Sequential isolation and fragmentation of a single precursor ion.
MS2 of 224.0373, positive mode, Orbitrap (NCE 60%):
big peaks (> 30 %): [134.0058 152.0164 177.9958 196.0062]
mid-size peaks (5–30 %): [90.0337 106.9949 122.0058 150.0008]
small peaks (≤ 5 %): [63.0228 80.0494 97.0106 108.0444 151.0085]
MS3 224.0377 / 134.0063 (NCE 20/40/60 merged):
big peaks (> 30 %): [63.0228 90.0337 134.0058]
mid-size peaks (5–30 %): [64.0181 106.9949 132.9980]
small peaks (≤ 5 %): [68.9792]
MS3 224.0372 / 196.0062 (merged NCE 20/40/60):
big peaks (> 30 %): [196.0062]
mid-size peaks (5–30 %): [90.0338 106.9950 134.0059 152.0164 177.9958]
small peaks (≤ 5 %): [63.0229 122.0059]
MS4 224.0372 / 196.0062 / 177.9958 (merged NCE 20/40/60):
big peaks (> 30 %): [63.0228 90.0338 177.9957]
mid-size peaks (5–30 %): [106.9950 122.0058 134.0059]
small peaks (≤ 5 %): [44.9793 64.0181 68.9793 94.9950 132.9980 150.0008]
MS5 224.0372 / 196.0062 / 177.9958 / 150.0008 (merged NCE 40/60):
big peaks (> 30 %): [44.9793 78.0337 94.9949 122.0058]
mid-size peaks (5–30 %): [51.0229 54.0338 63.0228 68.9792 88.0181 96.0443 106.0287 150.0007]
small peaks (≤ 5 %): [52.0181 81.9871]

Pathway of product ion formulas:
C10H10NO3S+, minus C3H6O3 gives C7H4NS+
C10H10NO3S+, minus C2H4 gives C8H6NO3S+, minus H2O gives C8H4NO2S+, minus CO gives C7H4NOS+
Which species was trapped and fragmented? [M+H]+. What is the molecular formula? C10H9NO3S. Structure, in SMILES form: CCOc1ccnc2sc(C(=O)O)cc12.
